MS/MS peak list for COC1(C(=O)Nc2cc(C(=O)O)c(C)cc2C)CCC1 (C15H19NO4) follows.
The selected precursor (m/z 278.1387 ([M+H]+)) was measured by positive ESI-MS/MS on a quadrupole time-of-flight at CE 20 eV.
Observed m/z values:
{"peaks": [[85.0650,62,"C5H9O+"],[113.0600,6,"C6H9O2+"],[148.0767,3,"C9H10NO+"],[160.0764,5,"C10H10NO+"],[174.0917,6,"C11H12NO+"],[200.1066,5,"C13H14NO+"],[202.1233,7,"C13H16NO+"],[204.0660,5,"C11H10NO3+"],[218.1186,2,"C13H16NO2+"],[228.1027,26,"C14H14NO2+"],[246.1131,100,"C14H16NO3+"],[260.1284,20,"C15H18NO3+"],[278.1387,5,"C15H20NO4+"]]}
